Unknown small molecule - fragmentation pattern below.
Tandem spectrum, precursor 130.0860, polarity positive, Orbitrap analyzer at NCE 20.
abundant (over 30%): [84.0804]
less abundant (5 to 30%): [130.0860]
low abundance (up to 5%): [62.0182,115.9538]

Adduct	[M+H]+
Formula	C6H11NO2
Smiles	CC1CCNC1C(=O)O
